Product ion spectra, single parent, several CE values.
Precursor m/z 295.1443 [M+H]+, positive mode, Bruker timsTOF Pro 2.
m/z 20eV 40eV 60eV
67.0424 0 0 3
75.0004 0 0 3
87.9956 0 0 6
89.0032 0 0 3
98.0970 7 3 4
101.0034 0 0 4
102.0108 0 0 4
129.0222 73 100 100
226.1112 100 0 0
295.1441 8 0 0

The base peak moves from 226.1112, C11H17ClN3+, at the lowest energy to 129.0222, C5H6ClN2+, at the highest.
1. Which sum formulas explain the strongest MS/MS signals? 226.1112 C11H17ClN3+; 129.0222 C5H6ClN2+
2. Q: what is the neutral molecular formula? C13H19ClN6
3. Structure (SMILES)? Clc1cnn(C)c1CN1CCC(Cn2cncn2)CC1
